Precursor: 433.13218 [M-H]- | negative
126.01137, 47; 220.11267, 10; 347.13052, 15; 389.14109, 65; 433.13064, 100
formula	C25H23ClN2O3
class	Organoheterocyclic compounds > Quinolines and derivatives > Phenylquinolines
smiles	CC(=O)N1c2ccc(-c3ccc(C(=O)O)cc3)cc2C(Nc2ccc(Cl)cc2)CC1C
instrument	Orbitrap ID-X, MSn scans merged into one pseudo-MS2
collision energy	NCE 20/30/40/60 merged
